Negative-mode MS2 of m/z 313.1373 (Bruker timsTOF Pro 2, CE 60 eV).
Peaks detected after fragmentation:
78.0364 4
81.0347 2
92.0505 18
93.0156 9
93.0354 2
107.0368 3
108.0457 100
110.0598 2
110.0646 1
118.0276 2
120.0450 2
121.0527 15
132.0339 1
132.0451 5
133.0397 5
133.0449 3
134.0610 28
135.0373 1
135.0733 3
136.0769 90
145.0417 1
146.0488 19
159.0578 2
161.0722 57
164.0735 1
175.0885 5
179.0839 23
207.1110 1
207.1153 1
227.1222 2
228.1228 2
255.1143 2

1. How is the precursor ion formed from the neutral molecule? [M-H]-
2. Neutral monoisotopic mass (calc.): 314.1442
3. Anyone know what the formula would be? C15H20F2N2O3
4. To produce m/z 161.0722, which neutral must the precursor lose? C6H10F2O2
5. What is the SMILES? CCc1nc(O)c(C(=O)N2CCC(O)(C(F)F)CC2)cc1C
